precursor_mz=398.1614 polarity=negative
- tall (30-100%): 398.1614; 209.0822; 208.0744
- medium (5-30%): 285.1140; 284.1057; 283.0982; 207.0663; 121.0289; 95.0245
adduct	[M-H]-
neutral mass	399.1695
candidate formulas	C23H21N5O2 (-2.1 ppm), C17H26ClF4N3O (-3.4 ppm), C21H20F3N5 (+4.0 ppm), C13H30N5O5PS (-4.6 ppm); 46 CHNOPSFCl formulas within 5 ppm
formula	C23H21N5O2
rdbe	16
smiles	O=C(c1cccc(Nc2c(-c3ccccc3)nc3cnccn23)c1)N1CCOCC1
name	N-[3-(MORPHOLINE-4-CARBONYL)PHENYL]-2-PHENYLIMIDAZO[1,2-A]PYRAZIN-3-AMINE
instrument	Orbitrap ID-X
collision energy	NCE 60
